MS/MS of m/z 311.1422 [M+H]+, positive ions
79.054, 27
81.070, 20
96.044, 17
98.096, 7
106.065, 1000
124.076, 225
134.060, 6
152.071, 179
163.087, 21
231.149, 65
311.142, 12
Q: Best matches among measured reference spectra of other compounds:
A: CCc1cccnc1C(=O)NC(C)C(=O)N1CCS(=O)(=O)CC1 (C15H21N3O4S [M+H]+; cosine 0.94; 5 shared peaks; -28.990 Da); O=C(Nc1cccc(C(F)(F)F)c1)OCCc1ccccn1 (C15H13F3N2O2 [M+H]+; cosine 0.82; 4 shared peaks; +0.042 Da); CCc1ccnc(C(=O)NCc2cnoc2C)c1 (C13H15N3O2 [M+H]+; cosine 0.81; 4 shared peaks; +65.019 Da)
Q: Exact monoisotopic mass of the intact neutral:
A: 310.1351
Q: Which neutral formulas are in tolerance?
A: C15H22N2O3S (-0.6 ppm), C18H18F4 (+1.5 ppm), C15H19F5O (-2.2 ppm), C8H22N8OS2 (-2.8 ppm), C15H20ClFN4 (-3.6 ppm); 18 CHNOPSFCl formulas within 5 ppm
Q: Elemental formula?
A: C15H22N2O3S
Q: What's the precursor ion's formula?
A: C15H23N2O3S+
Q: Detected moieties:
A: amide; sulfone; pyridine
Q: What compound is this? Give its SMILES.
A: CCc1cccnc1C(=O)N1CCCC(S(C)(=O)=O)CC1
Q: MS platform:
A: Orbitrap ID-X
Q: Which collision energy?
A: 45% (normalized)
